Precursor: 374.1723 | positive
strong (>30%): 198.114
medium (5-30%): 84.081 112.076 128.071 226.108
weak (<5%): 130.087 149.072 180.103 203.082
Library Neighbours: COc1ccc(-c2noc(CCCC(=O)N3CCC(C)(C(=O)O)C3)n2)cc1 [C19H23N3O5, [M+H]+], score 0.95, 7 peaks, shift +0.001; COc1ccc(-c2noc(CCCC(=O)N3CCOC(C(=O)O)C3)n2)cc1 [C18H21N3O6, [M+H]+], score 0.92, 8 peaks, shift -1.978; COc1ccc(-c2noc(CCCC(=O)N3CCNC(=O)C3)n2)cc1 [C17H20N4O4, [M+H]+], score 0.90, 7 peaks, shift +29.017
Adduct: [M+H]+
Formula: C19H23N3O5
Fragments: 198.114 C10H16NO3+, 130.087 C6H12NO2+, 128.071 C6H10NO2+, 112.076 C6H10NO+, 84.081 C5H10N+
Diagnostic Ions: 84.081 = tetrahydropyridinium (piperidine type)
Smiles: C1CCC(C(=O)O)CN1C(=O)CCCc1nc(-c2ccc(OC)cc2)no1
Instrument: Bruker timsTOF Pro 2
Collision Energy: 40 eV
Ccs: 188.5
